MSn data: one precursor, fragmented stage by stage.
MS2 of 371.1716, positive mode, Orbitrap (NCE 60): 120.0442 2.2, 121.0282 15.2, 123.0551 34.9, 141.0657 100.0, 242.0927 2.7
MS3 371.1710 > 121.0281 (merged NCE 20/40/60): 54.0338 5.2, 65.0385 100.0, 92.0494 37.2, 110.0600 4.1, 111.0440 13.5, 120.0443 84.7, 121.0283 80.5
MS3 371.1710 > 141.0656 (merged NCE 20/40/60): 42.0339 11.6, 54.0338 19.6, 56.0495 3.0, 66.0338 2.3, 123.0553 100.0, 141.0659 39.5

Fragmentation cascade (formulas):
C19H23N4O4+ -(C12H18N4O2)-> C7H5O2+
1. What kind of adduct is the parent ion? [M+H]+
2. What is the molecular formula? C19H22N4O4
3. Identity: 1-[4-(1,5-dimethyl-1H-pyrazole-3-amido)benzoyl]piperidine-4-carboxylic acid
4. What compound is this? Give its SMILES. Cn1nc(C(=O)Nc2ccc(C(=O)N3CCC(C(=O)O)CC3)cc2)cc1C
